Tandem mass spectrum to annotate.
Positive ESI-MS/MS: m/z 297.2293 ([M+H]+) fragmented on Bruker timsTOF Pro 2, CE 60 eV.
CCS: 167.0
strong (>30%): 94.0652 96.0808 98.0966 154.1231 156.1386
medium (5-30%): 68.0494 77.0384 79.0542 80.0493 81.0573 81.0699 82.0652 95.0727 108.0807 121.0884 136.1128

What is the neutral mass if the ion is [M+H]+? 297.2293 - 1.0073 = 296.2220 Da.
There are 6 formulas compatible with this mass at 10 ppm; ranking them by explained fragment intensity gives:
C15H28N4O2 +2.7 ppm, 100%
C8H25FN10O +7.9 ppm, 59%
C10H26F2N8 -9.5 ppm, 57%
C15H28N4O2 (+2.7 ppm, RDBE 4) gives the best fit to the product ions.
Annotated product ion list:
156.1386 C9H18NO+, loss of C6H11N3O
154.1231 C9H16NO+, loss of C6H13N3O
108.0807 C7H10N+, loss of C8H19N3O2
98.0966 C6H12N+, loss of C9H17N3O2
96.0808 C6H10N+, loss of C9H19N3O2
94.0652 C6H8N+, loss of C9H21N3O2
82.0652 C5H8N+, loss of C10H21N3O2
81.0573 C5H7N+, loss of C10H22N3O2
79.0542 C6H7+, loss of C9H22N4O2
Matched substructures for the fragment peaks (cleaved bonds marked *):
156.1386 *CC1CCN(CC(C)O)CC1
154.1231 *CC1CCN(CC(C)O)CC1
108.0807 *CC1CCN(C*)CC1
82.0652 *C1CCN(*)CC1
This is 1-[4-({[(5-ethyl-1,3,4-oxadiazol-2-yl)methyl](methyl)amino}methyl)piperidin-1-yl]propan-2-ol (C15H28N4O2): N(C)(Cc1nnc(CC)o1)CC1CCN(CC(C)O)CC1
